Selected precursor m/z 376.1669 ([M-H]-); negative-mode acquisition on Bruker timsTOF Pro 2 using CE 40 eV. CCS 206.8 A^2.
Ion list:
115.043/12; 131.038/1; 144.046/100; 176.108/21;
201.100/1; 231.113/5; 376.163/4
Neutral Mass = 377.1739
Precursor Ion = C22H22N3O3-
Fragments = 176.108 C11H14NO-; 144.046 C9H6NO-; 115.043 C8H5N-
Formula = C22H23N3O3
Rdbe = 13
Groups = amide, benzene ring
Name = N-{[4-(diethylcarbamoyl)phenyl]methyl}-4-(1,3-oxazol-5-yl)benzamide
Smiles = CCN(CC)C(=O)c1ccc(CNC(=O)c2ccc(-c3cnco3)cc2)cc1
